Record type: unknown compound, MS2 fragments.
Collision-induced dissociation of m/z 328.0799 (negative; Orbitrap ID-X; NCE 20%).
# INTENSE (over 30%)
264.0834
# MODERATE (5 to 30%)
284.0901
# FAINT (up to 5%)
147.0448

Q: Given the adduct [M-H]-, what is the neutral mass? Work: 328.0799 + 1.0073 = 329.0872 Da.
Accurate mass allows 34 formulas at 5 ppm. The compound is C15H14F3NO4 (-1.0 ppm, 8 rings plus double bonds).
Annotated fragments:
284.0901 C14H13F3NO2-, loss of carbon dioxide (CO2)
264.0834 C14H12F2NO2-, loss of CHFO2
147.0448 C9H7O2-, loss of C6H6F3NO2
Fragment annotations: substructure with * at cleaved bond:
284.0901 *C1(C(F)(F)F)CCN(C(=O)C2COc3ccccc32)C1
147.0448 *C(=O)C1COc2ccccc21
Final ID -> O=C(C1COc2ccccc21)N1CCC(C(=O)O)(C(F)(F)F)C1 | C15H14F3NO4
